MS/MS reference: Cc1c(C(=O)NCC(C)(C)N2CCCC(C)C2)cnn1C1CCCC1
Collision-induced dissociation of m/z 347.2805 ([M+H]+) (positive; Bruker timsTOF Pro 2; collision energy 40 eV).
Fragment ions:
100.112;6 C6H14N+,
109.040;56 C5H5N2O+,
177.103;100 C10H13N2O+,
248.177;17 C14H22N3O+
